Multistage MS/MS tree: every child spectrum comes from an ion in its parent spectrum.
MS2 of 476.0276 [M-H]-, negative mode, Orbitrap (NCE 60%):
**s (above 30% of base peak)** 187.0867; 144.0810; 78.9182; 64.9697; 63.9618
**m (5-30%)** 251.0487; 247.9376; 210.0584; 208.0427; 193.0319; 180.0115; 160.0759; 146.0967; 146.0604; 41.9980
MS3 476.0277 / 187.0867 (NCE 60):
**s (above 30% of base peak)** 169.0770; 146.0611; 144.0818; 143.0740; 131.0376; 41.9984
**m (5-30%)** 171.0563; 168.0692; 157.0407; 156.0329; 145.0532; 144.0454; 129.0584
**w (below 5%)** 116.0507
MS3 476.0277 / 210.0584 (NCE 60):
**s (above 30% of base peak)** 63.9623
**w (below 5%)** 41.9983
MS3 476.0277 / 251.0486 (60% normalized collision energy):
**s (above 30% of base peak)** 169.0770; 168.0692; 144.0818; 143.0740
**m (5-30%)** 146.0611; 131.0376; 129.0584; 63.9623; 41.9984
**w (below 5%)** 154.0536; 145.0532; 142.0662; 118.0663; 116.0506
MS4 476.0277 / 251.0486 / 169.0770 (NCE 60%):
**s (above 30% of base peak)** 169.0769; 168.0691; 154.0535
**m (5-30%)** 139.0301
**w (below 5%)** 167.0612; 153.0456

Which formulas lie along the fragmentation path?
C20H19BrN3O4S-, minus C9H8BrNO3S gives C11H11N2O-
C20H19BrN3O4S-, minus C10H7BrN2O2 gives C10H12NO2S-
C20H19BrN3O4S-, minus C9H8BrNO gives C11H11N2O3S-, minus H2O3S gives C11H9N2-
1. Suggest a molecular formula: C20H20BrN3O4S
2. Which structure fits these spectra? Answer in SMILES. CC(=O)Nc1onc(C)c1-c1ccc(C)c(S(=O)(=O)NCc2ccc(Br)cc2)c1
3. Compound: N-[4-(3-{[(4-BROMOPHENYL)METHYL]SULFAMOYL}-4-METHYLPHENYL)-3-METHYL-1,2-OXAZOL-5-YL]ACETAMIDE
